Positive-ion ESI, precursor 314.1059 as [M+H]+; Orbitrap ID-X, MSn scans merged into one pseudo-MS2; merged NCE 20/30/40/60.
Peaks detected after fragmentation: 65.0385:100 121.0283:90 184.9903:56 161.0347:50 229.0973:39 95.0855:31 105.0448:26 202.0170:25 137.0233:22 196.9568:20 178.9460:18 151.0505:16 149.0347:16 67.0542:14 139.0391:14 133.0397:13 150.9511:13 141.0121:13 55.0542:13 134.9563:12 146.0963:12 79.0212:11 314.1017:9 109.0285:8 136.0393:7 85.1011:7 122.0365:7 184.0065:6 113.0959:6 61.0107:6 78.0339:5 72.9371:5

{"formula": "C14H19NO5S", "smiles": "CC(C)C(C)CC(=O)NS(=O)(=O)c1ccc2c(c1)OCO2"}
